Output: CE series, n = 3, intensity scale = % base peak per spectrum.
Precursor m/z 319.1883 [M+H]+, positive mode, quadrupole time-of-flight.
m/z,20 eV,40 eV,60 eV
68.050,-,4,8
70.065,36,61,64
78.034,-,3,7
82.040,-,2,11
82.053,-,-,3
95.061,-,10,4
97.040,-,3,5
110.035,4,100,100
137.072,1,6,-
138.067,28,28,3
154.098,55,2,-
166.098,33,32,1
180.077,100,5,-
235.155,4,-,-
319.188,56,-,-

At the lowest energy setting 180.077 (C8H10N3O2+) is the base peak; at the highest, 110.035 (C4H4N3O+) is.
- Main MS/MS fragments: 180.077 C8H10N3O2+, 166.098 C8H12N3O+, 154.098 C7H12N3O+, 138.067 C6H8N3O+, 110.035 C4H4N3O+, 82.040 C3H4N3+, 70.065 C4H8N+
- Which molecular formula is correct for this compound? C15H22N6O2
- Substance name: 2-(5-methyl-1,2,4-oxadiazol-3-yl)-N-[1-(2-methylpropyl)-1H-pyrazol-4-yl]pyrrolidine-1-carboxamide
- Which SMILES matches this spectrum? Cc1nc(C2CCCN2C(=O)Nc2cnn(CC(C)C)c2)no1
